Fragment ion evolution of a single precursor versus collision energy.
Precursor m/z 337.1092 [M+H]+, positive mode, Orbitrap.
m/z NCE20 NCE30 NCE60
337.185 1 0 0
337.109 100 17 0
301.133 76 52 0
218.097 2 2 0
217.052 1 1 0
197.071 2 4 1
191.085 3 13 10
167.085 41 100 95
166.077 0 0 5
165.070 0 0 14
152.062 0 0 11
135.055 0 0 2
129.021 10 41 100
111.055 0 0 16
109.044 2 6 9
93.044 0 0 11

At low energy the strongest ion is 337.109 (C20H18ClN2O+), but at high energy 129.021 (C5H6ClN2+) outgrows it.
Question: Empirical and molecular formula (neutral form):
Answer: C20H17ClN2O
Question: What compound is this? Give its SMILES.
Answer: O=C(CC(c1ccccc1)c1ccccc1)Nc1cccnc1Cl
Question: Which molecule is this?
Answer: N-(2-chloropyridin-3-yl)-3,3-diphenylpropanamide
